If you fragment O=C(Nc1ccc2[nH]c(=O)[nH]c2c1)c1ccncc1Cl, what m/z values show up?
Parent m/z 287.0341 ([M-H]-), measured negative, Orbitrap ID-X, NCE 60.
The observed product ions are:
174.030	1.00 [C8H4N3O2-]
41.998	0.21 [CNO-]
119.025	0.18 [C6H3N2O-]
146.035	0.10 [C7H4N3O-]
91.030	0.08 [C5H3N2-]
131.025	0.04 [C7H3N2O-]
